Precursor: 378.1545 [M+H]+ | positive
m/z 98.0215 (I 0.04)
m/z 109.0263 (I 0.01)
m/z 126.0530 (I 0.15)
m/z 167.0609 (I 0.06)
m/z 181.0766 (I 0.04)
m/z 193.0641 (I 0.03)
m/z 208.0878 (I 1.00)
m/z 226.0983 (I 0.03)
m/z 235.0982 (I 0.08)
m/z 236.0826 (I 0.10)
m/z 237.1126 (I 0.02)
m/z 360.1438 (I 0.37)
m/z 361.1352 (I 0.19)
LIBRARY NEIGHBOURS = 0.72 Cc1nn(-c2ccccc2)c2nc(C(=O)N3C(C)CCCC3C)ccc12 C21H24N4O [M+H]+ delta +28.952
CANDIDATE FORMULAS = C13H24FN7OS2 (+1.2 ppm), C15H20ClN9O (-1.9 ppm), C18H18F3N5O (+2.3 ppm), C23H23NO2S (+6.0 ppm); 92 CHNOPSFCl formulas within 10 ppm
FORMULA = C18H18F3N5O
FRAGMENTS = 360.1438 C18H17F3N5+, 236.0826 C14H10N3O+, 126.0530 C4H7F3N+
NEUTRAL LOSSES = H2O (water) to 360.1438
SMILES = Cc1nn(-c2ccccc2)c2nc(C(=O)NC(CCN)C(F)(F)F)ccc12
NAME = N-(4-amino-1,1,1-trifluorobutan-2-yl)-3-methyl-1-phenyl-1H-pyrazolo[3,4-b]pyridine-6-carboxamide
INSTRUMENT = Bruker timsTOF Pro 2
COLLISION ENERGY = 40 eV
CCS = 192.2
